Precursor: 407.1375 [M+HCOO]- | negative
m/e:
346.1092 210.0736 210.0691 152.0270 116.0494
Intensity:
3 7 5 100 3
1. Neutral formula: C19H23ClN2O3
2. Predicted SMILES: Cc1cc(C(=O)NCC(c2ccc(Cl)cc2)N2CCOCC2)c(C)o1
3. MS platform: Bruker timsTOF Pro 2
4. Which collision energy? 40 eV
5. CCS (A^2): 201.3
